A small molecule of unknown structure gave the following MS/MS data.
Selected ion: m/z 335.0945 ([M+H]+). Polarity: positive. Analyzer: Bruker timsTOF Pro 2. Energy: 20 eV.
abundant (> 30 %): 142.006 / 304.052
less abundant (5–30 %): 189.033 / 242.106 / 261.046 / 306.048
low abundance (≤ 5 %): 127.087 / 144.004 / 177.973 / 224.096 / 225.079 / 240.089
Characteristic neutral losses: CH5N (methylamine) to 304.052. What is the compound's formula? C12H19ClN4O3S. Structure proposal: CNS(=O)(=O)NC1CCN(C(=O)c2cc(Cl)cn2C)CC1.
